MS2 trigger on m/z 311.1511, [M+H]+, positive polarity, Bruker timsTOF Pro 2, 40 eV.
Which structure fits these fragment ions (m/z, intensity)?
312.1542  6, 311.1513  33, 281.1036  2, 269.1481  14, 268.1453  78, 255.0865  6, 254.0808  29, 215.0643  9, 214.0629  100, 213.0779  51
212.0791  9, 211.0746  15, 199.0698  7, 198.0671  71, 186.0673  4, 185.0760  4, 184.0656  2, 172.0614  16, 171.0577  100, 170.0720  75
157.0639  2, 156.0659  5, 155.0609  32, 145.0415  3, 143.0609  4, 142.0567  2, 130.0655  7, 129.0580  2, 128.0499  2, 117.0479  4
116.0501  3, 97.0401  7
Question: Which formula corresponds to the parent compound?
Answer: C17H18N4O2
Question: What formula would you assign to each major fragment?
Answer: 213.0779 C11H9N4O+; 171.0577 C10H7N2O+; 155.0609 C10H7N2+
Question: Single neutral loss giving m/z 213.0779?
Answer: C6H10O
Question: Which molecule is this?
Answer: 2-{4-[5-(2,2-dimethylpropyl)-1,2,4-oxadiazol-3-yl]phenoxy}pyrimidine
Question: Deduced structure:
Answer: CC(C)(C)Cc1nc(-c2ccc(Oc3ncccn3)cc2)no1
